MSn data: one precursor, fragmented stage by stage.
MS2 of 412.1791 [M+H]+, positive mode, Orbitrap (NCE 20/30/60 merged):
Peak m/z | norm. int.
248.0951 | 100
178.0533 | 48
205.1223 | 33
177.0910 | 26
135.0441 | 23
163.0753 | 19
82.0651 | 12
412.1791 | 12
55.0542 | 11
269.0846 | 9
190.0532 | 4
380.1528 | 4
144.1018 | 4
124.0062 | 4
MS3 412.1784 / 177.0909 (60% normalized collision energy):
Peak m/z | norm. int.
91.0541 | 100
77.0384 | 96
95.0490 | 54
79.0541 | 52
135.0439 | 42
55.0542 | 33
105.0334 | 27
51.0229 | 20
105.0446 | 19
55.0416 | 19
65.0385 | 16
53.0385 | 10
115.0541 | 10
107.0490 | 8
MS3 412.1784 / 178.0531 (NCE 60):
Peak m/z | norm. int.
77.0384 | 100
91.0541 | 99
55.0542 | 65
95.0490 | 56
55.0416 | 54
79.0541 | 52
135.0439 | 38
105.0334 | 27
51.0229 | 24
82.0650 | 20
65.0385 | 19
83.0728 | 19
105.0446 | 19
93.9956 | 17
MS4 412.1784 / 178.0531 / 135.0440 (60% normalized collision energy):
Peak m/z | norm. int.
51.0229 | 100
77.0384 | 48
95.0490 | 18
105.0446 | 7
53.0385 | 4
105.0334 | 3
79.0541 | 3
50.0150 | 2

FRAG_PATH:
C20H30NO6S+, minus C9H17NO4S gives C11H13O2+
C20H30NO6S+, minus C14H18O3 gives C6H12NO3S+
1. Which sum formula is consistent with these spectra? C20H29NO6S
2. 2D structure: C(CCS(=O)(=O)N1CCC(C(=O)OC)CC1)Oc1cccc2c1OC(C)(C)C2
